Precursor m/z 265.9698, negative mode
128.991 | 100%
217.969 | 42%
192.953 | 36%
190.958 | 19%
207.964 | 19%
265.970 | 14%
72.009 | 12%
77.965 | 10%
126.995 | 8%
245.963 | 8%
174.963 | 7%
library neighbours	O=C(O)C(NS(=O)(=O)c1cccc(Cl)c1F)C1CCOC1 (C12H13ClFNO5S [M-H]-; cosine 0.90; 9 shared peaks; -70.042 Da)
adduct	[M-H]-
candidate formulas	C9H5N3O3S2 (-0.6 ppm), C8H7ClFNO4S (+0.9 ppm), C5H9F3NO2PS2 (+2.4 ppm), C9H2F5NOS (-2.4 ppm), C9H3ClFN5S (-4.1 ppm); 18 CHNOPSFCl formulas within 5 ppm
formula	C8H7ClFNO4S
precursor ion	C8H6ClFNO4S-
smiles	O=C(O)CNS(=O)(=O)c1cc(Cl)ccc1F
name	2-[(5-Chloro-2-fluorophenyl)sulfonylamino]acetic acid
instrument	Orbitrap ID-X
collision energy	stepped or merged NCE 20/30/60
